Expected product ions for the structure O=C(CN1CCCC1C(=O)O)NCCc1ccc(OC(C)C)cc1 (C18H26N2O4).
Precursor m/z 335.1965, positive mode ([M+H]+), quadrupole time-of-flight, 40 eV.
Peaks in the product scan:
128.0710 100 C6H10NO2+
100.0760 83 C5H10NO+
82.0653 57 C5H8N+
289.1917 22 C17H25N2O2+
70.0654 15 C4H8N+
121.0652 12 C8H9O+
84.0809 10 C5H10N+
247.1436 3 C14H19N2O2+
163.1114 2 C11H15O+
Collision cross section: 176.4
